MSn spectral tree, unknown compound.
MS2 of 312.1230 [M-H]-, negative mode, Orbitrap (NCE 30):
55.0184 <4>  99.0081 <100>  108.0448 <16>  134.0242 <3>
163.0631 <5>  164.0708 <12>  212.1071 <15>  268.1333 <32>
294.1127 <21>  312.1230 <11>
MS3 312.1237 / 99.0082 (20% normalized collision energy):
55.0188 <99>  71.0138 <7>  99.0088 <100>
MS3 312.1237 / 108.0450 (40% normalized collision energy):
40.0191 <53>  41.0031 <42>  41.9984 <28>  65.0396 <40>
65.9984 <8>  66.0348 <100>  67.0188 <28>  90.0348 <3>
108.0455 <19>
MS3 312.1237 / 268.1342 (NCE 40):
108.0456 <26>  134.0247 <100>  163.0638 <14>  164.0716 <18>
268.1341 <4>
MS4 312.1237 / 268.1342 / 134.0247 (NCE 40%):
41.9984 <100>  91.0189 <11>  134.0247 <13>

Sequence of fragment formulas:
C18H18NO4-, minus C14H15NO gives C4H3O3-
C18H18NO4-, minus C12H12O3 gives C6H6NO-
C18H18NO4-, minus CO2 gives C17H18NO2-, minus C10H14 gives C7H4NO2-
Q: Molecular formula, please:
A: C18H19NO4
Q: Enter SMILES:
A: O=C(O)CCC(=O)Nc1cccc(OCCc2ccccc2)c1
Q: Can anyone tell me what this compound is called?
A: 4-oxo-4-[3-(2-phenylethoxy)anilino]butanoic acid
